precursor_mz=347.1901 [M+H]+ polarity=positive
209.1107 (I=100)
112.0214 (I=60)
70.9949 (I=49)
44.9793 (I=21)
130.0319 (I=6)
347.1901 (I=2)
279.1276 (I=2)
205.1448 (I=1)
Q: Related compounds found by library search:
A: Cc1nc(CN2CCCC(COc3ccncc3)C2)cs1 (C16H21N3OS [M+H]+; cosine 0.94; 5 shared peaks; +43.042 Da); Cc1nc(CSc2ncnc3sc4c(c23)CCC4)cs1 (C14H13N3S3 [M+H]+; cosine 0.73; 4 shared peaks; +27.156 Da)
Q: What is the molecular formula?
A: C18H26N4OS
Q: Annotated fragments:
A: 209.1107 C11H17N2S+, 112.0214 C5H6NS+
Q: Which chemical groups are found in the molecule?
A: tertiary amine, piperidine, thiazole, pyrimidine
Q: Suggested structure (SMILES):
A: Cc1nc(C)c(C)c(OCC2CCN(Cc3csc(C)n3)CC2)n1
Q: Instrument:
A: Orbitrap ID-X, MSn scans merged into one pseudo-MS2
Q: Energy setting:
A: stepped or merged NCE 15/20/30/40/60
